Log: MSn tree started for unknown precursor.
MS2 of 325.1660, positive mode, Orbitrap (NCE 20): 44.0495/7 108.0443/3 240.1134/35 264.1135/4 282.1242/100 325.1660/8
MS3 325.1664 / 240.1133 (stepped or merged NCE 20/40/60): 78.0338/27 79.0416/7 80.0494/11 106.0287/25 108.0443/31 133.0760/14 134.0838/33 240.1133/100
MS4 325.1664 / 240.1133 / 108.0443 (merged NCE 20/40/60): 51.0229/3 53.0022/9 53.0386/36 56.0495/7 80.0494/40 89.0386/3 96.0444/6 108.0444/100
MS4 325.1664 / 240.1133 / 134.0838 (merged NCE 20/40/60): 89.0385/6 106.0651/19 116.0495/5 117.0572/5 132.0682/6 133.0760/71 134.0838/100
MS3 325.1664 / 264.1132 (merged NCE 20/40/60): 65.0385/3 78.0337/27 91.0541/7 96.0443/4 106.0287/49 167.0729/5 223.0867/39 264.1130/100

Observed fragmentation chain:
C18H21N4O2+, minus C4H7NO gives C14H14N3O+, minus C8H8N2 gives C6H6NO+
C18H21N4O2+, minus C4H7NO gives C14H14N3O+, minus C6H4NO gives C8H10N2+
C18H21N4O2+, minus C2H7NO gives C16H14N3O+
- Ionization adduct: [M+H]+
- Neutral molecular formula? C18H20N4O2
- Molecular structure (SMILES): c1cncc(C(=O)N2CCc3cc(NC(=O)CC(C)N)ccc32)c1
